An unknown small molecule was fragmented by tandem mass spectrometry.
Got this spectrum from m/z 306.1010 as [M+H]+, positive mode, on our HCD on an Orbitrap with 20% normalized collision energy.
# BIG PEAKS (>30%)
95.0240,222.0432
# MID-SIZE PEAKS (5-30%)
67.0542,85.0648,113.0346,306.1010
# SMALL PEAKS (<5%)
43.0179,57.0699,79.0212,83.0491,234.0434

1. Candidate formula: C15H16ClN3O2
2. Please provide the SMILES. O=C(Nc1cccc(Cl)c1)c1ccnn1C1CCOCC1
